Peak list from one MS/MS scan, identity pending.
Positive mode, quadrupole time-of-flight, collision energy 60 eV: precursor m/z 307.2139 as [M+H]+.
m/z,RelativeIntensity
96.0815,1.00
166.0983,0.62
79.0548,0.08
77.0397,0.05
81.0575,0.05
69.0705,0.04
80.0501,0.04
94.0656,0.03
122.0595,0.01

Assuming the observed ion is [M+H]+, M is 307.2139 - 1.0073 = 306.2066 Da.
The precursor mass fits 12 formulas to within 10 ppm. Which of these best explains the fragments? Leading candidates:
C13H27FN4O3 -0.3 ppm, 98%
C9H26N10S +1.2 ppm, 97%
C16H26N4O2 +3.4 ppm, 100%
C11H27ClN8 +6.2 ppm, 89%
Fragment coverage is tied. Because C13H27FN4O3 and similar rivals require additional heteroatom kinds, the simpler C16H26N4O2 is chosen (+3.4 ppm; RDBE 6).
MS2 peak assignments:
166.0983 C8H12N3O+, loss of C8H15NO
96.0815 C6H10N+, loss of C10H17N3O2
81.0575 C5H7N+, loss of C11H20N3O2
80.0501 C5H6N+, loss of C11H21N3O2
79.0548 C6H7+, loss of C10H20N4O2
77.0397 C6H5+, loss of C10H22N4O2
69.0705 C5H9+, loss of C11H18N4O2
Likely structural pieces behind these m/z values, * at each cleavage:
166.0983 *Cn1nc2n(c1=O)CCCCC2
69.0705 *CCCCC*
Answer: C16H26N4O2, CC(C)CN(C(=O)Cn1nc2n(c1=O)CCCCC2)C1CC1
